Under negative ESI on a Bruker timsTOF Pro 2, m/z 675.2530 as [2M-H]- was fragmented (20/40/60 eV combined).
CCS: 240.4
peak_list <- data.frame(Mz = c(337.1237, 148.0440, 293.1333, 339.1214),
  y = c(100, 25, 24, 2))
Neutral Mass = 338.1300
Formula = C16H22N2O4S
Fragments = 148.0440 C5H10NO2S-
Smiles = CC1CN(S(=O)(=O)N2CCCC(C(=O)O)C2)Cc2ccccc21
